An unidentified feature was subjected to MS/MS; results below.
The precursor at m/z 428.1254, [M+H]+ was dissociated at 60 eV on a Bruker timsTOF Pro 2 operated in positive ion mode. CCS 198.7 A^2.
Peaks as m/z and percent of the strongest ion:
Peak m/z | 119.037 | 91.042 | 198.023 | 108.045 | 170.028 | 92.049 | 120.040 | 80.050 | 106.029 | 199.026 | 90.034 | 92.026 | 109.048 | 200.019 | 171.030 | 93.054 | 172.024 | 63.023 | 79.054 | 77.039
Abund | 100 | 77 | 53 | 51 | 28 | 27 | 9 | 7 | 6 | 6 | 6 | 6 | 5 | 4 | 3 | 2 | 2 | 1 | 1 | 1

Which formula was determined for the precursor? C19H21F3N3O3S+. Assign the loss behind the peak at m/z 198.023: C11H13F3N2. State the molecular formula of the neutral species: C19H20F3N3O3S. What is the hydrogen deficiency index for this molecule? 10. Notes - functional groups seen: amide, aniline nitrogen, sulfonamide, benzene ring, piperazine, trifluoromethyl. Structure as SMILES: c1(NS(C)(=O)=O)cccc(C(=O)N2CCN(c3cccc(C(F)(F)F)c3)CC2)c1.
